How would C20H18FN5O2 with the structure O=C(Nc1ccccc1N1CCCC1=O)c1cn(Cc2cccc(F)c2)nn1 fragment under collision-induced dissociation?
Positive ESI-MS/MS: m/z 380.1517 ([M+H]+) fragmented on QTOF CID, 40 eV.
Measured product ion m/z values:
109.045[100.0]
159.093[98.9]
217.098[90.8]
171.093[64.2]
187.087[36.8]
188.088[25.0]
199.087[23.7]
176.051[15.9]
138.072[15.0]
306.141[13.9]
169.077[13.2]
243.101[12.8]
189.103[9.2]
170.084[8.2]
214.098[8.1]
121.046[7.2]
148.057[7.0]
CCS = 188.6
